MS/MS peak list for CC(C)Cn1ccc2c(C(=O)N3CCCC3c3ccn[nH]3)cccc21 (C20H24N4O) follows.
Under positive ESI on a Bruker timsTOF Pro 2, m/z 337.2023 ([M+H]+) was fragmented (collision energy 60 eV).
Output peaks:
(89.0391 20)
(102.0469 49)
(116.0498 198) C8H6N+
(128.0497 29) C9H6N+
(129.0577 1000) C9H7N+
(144.0457 58) C9H6NO+
(172.1124 154) C12H14N+
(200.1088 70) C13H14NO+
CCS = 184.6
